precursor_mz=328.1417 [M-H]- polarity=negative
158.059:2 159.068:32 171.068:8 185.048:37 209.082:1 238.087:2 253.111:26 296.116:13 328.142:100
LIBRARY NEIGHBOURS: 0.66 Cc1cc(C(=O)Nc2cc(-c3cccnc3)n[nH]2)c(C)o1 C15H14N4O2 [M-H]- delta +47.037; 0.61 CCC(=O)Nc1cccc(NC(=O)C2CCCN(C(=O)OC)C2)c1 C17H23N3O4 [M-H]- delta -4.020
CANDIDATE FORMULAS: C16H19N5O3 (+0.6 ppm), C13H28FNO3S2 (-1.5 ppm), C13H26ClF2N3S (-4.3 ppm), C14H24N3O4P (-4.5 ppm); 39 CHNOPSFCl formulas within 10 ppm
FORMULA: C16H19N5O3
FRAGMENTS: 253.111 C14H13N4O-, 185.048 C9H5N4O-, 159.068 C8H7N4-
SMILES: COC(=O)N1CCCC(C(=O)Nc2cc(-c3ccncc3)n[nH]2)C1
NAME: methyl 3-{[3-(pyridin-4-yl)-1H-pyrazol-5-yl]carbamoyl}piperidine-1-carboxylate
INSTRUMENT: Bruker timsTOF Pro 2
COLLISION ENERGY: stepped 20/40/60 eV
CCS: 186.0
